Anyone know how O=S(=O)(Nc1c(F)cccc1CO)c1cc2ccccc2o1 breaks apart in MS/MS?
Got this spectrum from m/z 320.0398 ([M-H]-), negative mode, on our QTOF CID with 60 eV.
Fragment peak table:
77.0398 2
79.9577 5
88.0319 7
90.0353 13
110.0411 17
116.0264 11
117.0345 100
131.0372 10
133.0296 18
149.0280 2
150.0356 4
197.0648 9
224.0521 3
CCS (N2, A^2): 167.2
